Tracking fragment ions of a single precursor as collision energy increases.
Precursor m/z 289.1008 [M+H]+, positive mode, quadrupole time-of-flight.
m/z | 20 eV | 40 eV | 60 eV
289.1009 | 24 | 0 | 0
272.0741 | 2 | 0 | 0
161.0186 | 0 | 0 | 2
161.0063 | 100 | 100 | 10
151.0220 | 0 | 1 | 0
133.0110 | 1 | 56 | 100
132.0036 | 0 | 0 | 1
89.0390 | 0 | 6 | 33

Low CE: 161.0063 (C9H5OS+) most intense. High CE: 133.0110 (C8H5S+) most intense.
Q: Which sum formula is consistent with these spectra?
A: C15H16N2O2S
Q: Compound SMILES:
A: NC(=O)C1CCN(C(=O)c2ccc3sccc3c2)CC1
